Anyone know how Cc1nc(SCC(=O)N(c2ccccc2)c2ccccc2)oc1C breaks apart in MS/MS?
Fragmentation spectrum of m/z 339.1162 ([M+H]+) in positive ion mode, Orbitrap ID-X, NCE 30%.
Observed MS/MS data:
82.065 : 10
128.016 : 4 <C5H6NOS+>
130.032 : 2 <C5H8NOS+>
142.032 : 35 <C6H8NOS+>
170.027 : 100 <C7H8NO2S+>
187.098 : 2
210.092 : 5 <C14H12NO+>
339.117 : 3 <C19H19N2O2S+>
